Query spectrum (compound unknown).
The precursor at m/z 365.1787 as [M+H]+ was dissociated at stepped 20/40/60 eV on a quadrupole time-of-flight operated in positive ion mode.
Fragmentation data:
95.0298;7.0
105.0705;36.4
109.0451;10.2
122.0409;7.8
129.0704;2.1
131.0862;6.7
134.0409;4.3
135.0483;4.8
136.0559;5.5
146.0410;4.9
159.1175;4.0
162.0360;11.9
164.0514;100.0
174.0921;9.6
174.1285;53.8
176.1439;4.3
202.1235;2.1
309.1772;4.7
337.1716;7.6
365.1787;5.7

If [M+H]+ is correct, the neutral compound is 365.1787 - 1.0073 = 364.1714 Da.
formula_candidates=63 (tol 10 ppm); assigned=C21H21FN4O; error=+4.1 ppm; rdbe=13
Formulas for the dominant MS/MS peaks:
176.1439 C12H18N+, loss of C9H4FN3O
174.0921 C11H12NO+, loss of C10H10FN3
109.0451 C7H6F+, loss of C14H16N4O; fluorobenzyl
95.0298 C6H4F+, loss of C15H18N4O
Fragment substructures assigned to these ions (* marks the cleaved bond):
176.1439 *N1CCC(c2ccccc2C)CC1
95.0298 *c1ccc(F)cc1
The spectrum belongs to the C21H21FN4O compound Cc1ccccc1C1CCN(C(=O)c2cn(-c3ccc(F)cc3)nn2)CC1.
